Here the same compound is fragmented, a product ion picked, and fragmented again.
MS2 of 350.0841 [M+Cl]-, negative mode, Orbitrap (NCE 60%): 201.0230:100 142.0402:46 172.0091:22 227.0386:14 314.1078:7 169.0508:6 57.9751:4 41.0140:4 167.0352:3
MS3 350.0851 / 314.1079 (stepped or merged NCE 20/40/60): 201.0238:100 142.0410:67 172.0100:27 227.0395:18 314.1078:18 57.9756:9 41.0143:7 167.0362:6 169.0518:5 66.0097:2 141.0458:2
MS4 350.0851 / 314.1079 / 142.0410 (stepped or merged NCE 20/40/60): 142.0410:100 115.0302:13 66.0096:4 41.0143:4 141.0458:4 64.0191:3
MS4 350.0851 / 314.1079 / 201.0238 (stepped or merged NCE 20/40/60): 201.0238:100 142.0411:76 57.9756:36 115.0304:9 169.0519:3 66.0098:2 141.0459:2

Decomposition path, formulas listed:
C15H17ClN5OS-, minus ClH gives C15H16N5OS-, minus C6H11NO gives C9H5N4S-
{"formula": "C15H17N5OS", "smiles": "c1ccc2c(c1)[nH]c1nc(SCCN3CCOCC3)nnc12", "name": "3-[(2-morpholin-4-ylethyl)thio]-5H-[1,2,4]triazino[5,6-b]indole"}
